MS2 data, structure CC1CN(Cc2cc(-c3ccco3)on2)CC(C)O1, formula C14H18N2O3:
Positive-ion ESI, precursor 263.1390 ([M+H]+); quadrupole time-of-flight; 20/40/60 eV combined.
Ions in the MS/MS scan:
strong (>30%): 128.107
medium (5-30%): 70.065 110.097 263.140
weak (<5%): 84.081 85.088 86.060 205.098
